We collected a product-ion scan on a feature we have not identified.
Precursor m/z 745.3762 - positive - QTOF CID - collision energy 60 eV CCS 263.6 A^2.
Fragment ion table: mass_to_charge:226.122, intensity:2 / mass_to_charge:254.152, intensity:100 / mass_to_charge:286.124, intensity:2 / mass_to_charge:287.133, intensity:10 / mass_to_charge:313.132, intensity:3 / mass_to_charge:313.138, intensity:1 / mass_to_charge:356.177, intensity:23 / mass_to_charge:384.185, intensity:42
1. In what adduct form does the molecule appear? [2M+Na]+
2. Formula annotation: C18H27N5OS
3. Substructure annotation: amide, thioether, benzene ring
4. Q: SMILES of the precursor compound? CCn1nnnc1SCCC(=O)Nc1c(C(C)C)cccc1C(C)C
